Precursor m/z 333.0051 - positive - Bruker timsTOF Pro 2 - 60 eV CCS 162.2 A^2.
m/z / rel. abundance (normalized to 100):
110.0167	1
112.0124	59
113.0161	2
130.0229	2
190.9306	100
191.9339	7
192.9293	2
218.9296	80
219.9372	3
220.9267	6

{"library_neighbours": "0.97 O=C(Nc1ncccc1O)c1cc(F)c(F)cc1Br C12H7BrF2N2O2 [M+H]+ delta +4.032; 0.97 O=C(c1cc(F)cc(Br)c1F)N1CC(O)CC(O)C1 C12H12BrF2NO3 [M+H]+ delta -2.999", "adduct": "[M+H]+", "formula": "C12H11BrF2N2O2", "rdbe": "7", "name": "1-(3-bromo-2,5-difluorobenzoyl)-3-methylazetidine-3-carboxamide", "smiles": "CC1(C(N)=O)CN(C(=O)c2cc(F)cc(Br)c2F)C1"}
